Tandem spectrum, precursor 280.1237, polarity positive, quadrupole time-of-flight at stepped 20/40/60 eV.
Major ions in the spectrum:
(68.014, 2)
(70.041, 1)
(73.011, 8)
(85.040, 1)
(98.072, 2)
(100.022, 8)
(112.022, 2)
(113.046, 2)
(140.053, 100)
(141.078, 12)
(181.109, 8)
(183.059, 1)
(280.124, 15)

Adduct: [M+H]+
Formula: C12H17N5OS
Smiles: CCn1nncc1C(=O)NC(C)(C)c1ncc(C)s1
Name: 1-ethyl-N-[2-(5-methyl-1,3-thiazol-2-yl)propan-2-yl]-1H-1,2,3-triazole-5-carboxamide
